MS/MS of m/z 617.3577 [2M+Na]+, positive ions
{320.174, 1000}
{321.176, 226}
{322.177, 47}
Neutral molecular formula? C18H23N3O
Can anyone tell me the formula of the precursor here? C36H46N6NaO2+
MS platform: Bruker timsTOF Pro 2
Collision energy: 40 eV
CCS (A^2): 234.7
